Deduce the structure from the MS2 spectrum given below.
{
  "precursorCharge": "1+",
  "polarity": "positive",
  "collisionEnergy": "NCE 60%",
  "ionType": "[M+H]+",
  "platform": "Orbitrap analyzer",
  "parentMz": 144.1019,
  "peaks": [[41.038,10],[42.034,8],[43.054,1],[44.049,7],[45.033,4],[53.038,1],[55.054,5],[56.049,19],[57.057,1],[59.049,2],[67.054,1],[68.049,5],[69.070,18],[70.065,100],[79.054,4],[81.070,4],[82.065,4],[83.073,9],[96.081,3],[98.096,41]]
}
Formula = C7H13NO2
Smiles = C1CCNCC1(C)C(=O)O
